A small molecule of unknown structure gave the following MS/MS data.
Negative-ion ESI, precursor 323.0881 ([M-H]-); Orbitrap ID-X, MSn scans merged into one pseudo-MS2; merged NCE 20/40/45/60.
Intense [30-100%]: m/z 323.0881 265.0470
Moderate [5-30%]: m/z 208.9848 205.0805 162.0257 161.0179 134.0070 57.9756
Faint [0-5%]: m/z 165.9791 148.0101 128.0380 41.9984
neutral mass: 324.0966
precursor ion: C15H19N2O2S2-
fragments: 265.0470 C12H13N2OS2-, 208.9848 C8H5N2OS2-, 41.9984 CNO-
diagnostic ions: 41.9984 = cyanate
formula: C15H20N2O2S2
rdbe: 7
smiles: CC(C)Cn1c(=S)[nH]c2sc3c(c2c1=O)CC(C)(C)OC3
